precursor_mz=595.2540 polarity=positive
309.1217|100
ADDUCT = [2M+Na]+
FORMULA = C16H18N2O3
FRAGMENTS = 309.1217 C16H18N2NaO3+
RDBE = 9
INSTRUMENT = Bruker timsTOF Pro 2
COLLISION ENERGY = 20/40/60 eV combined
CCS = 236.5
